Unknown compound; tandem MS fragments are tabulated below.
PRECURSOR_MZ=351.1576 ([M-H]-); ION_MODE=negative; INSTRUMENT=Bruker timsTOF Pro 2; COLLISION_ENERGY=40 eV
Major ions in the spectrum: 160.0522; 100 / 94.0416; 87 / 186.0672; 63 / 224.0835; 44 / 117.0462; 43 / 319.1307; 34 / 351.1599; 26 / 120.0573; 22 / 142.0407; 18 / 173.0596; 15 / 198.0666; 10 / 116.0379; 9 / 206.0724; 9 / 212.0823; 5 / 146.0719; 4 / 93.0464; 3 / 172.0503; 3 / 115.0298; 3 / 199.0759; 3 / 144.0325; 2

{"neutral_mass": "352.1648", "neutral_losses": "CH4O (methanol) to 319.1307", "formula": "C18H20N6O2", "rdbe": "12", "groups": "amide, methoxy, benzene ring, pyrrolidine, imidazole, pyrimidine", "smiles": "COC1CC(CNC(=O)c2cccc3[nH]cnc23)N(c2ccncn2)C1"}
